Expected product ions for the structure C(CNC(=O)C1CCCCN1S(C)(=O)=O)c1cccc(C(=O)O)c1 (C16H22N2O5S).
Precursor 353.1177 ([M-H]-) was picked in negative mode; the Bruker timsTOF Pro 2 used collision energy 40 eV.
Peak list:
78.9865/100% "CH3O2S-"
231.1510/39% "C14H19N2O-"
63.9633/36% "O2S-"
91.0558/34% "C7H7-"
127.0877/20% "C6H11N2O-"
275.1411/16% "C15H19N2O3-"
125.0722/16% "C6H9N2O-"
164.0723/10% "C9H10NO2-"
